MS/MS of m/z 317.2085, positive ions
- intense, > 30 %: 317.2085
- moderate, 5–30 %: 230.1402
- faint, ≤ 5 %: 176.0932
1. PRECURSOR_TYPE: [M+H]+
2. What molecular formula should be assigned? C16H24N6O
3. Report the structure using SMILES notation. Cc1nc2ncnn2c(N2CCC(N3CCC(O)C3)CC2)c1C
4. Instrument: Orbitrap ID-X
5. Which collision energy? NCE 20%
